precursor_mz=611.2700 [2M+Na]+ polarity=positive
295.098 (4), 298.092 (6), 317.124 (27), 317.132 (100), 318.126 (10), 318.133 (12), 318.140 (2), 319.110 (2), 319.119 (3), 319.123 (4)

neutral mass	294.1402
formula	C15H22N2O2S
instrument	Bruker timsTOF Pro 2
collision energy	20 eV
ccs	235.6
